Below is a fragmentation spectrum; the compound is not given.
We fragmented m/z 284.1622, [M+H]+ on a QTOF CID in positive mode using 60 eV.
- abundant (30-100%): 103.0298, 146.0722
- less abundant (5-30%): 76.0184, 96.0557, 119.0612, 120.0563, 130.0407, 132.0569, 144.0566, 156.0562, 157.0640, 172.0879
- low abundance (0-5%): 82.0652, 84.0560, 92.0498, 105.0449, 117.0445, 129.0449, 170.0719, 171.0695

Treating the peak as [M+H]+ leaves a neutral of 284.1622 - 1.0073 = 283.1549 Da.
Got 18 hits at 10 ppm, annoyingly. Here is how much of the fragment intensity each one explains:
C14H17N7 +1.3 ppm, 98%
C11H18FN7O -2.7 ppm, 77%
C13H21F4NO -3.5 ppm, 26%
C13H22ClN5 -5.1 ppm, 24%
C18H21NO2 -8.1 ppm, 43%
Fragment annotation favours C14H17N7, with a +1.3 ppm error and RDBE of 10.
Given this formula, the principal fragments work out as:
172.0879 C10H10N3+, loss of C4H8N4
146.0722 C8H8N3+, loss of C6H10N4
144.0566 C8H6N3+, loss of C6H12N4
120.0563 C6H6N3+, loss of C8H12N4
119.0612 C7H7N2+, loss of C7H11N5
103.0298 C6H3N2+, loss of C8H15N5
76.0184 C5H2N+, loss of C9H16N6
Substructure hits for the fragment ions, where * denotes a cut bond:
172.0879 *CCN(CC*)c1ccc(C#N)cn1
120.0563 *N(*)c1ccc(C#N)cn1
103.0298 *c1ccc(C#N)cn1
76.0184 *c1ccc(*)nc1
Identified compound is 6-{4-[(5-methyl-1H-1,2,4-triazol-3-yl)methyl]piperazin-1-yl}pyridine-3-carbonitrile; C14H17N7; c1(C#N)ccc(N2CCN(Cc3n[nH]c(C)n3)CC2)nc1
